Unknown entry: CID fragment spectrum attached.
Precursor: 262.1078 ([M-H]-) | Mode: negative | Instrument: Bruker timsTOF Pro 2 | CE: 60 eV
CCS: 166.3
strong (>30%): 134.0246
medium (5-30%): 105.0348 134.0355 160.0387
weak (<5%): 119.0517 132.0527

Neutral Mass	263.1158
Precursor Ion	C14H16NO4-
Fragments	160.0387 C9H6NO2-, 134.0355 C8H6O2-, 134.0246 C7H4NO2-, 119.0517 C8H7O-, 105.0348 C7H5O-
Formula	C14H17NO4
Rdbe	7
Groups	ester, amide, methoxy, benzene ring
Smiles	COC(=O)COc1cccc(NC(=O)C2CCC2)c1
